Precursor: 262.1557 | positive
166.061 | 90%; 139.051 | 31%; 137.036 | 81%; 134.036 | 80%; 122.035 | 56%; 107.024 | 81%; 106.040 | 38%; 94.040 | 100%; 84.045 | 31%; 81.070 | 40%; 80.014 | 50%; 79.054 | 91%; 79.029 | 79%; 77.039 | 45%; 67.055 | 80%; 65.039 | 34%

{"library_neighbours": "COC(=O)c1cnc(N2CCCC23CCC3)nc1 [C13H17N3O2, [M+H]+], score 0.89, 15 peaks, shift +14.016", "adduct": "[M+H]+", "formula": "C14H19N3O2", "precursor_ion": "C14H20N3O2+", "fragments": "166.061 C7H8N3O2+, 137.036 C6H5N2O2+, 134.036 C6H4N3O+, 107.024 C5H3N2O+, 94.040 C4H4N3+, 79.054 C6H7+, 79.029 C4H3N2+, 67.055 C5H7+", "smiles": "COC(=O)c1cnc(N2CCCC2C2CCC2)nc1", "instrument": "Bruker timsTOF Pro 2", "collision_energy": "60 eV", "ccs": "161.0"}
